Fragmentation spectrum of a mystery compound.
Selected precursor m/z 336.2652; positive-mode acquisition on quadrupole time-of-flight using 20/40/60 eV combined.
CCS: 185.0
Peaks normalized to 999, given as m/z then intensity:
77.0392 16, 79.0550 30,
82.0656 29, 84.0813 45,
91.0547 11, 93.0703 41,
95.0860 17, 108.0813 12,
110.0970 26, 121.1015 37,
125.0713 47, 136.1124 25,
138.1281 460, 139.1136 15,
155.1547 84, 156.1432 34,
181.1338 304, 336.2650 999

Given [M+H]+, one obtains M = 336.2652 - 1.0073 = 335.2579 Da.
Against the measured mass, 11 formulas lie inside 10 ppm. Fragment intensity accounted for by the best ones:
C12H33N9S -0.1 ppm, 54%
C19H33N3O2 +1.9 ppm, 94%
C14H31F2N7 -8.9 ppm, 54%
C17H32F3N3 +9.2 ppm, 54%
C15H29N9 +9.9 ppm, 65%
Given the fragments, C19H33N3O2 is the most plausible formula (+1.9 ppm; RDBE 5).
Interpreting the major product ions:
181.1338 C10H17N2O+, loss of C9H17NO
155.1547 C9H19N2+, loss of C10H15NO2
138.1281 C9H16N+, loss of C10H18N2O2
125.0713 C6H9N2O+, loss of C13H25NO
121.1015 C9H13+, loss of C10H21N3O2
93.0703 C7H9+, loss of C12H25N3O2
84.0813 C5H10N+, loss of C14H24N2O2; tetrahydropyridinium (piperidine type)
Conclusion: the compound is C=C(C)CN1CCC(NC(=O)NC2CCOC23CCCCC3)CC1, formula C19H33N3O2.
Caveat: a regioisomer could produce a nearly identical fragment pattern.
